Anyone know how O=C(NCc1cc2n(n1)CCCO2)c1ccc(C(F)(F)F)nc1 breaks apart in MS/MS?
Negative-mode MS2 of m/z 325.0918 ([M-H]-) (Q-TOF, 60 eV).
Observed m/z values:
m/z: 68.996; 69.000; 76.019; 146.022
Rel. Int.: 26; 6; 4; 100
